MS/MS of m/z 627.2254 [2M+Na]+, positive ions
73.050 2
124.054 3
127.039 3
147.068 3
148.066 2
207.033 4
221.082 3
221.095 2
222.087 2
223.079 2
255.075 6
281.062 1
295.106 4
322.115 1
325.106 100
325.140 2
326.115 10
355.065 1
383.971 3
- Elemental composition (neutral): C15H15FN4O2
- Precursor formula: C30H30F2N8NaO4+
- Contained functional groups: amide, lactam, benzene ring, pyrazole, aryl fluoride
- Resolved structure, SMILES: Cc1cc(NC(=O)C2CC(=O)N(c3ccc(F)cc3)C2)[nH]n1
- Name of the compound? 1-(4-fluorophenyl)-N-(3-methyl-1H-pyrazol-5-yl)-5-oxopyrrolidine-3-carboxamide
- Instrument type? Bruker timsTOF Pro 2
- Energy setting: stepped 20/40/60 eV
- Collision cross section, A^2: 234.4
